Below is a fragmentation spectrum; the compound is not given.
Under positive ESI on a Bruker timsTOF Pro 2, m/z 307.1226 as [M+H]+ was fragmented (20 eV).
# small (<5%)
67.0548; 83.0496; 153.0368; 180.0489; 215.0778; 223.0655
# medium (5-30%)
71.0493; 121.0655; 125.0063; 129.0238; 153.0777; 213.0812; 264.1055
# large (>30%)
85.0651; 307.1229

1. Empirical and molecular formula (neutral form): C14H18N4O2S
2. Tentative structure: c1ccc(OCCSc2nnnn2CC2CCCO2)cc1
